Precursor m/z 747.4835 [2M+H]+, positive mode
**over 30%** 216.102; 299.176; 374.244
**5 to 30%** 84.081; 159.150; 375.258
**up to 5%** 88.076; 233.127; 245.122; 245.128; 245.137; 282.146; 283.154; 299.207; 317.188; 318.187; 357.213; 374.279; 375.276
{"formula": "C21H31N3O3", "fragments": "374.244 C21H32N3O3+; 299.176 C18H23N2O2+; 216.102 C13H14NO2+", "diagnostic_ions": "84.081 = tetrahydropyridinium (piperidine type)", "smiles": "Cc1ccc(N2CCC(C(=O)N3CCC(OCCCN)CC3)C2=O)cc1C", "name": "3-[4-(3-aminopropoxy)piperidine-1-carbonyl]-1-(3,4-dimethylphenyl)pyrrolidin-2-one", "instrument": "Bruker timsTOF Pro 2", "collision_energy": "60 eV", "ccs": "264.5"}
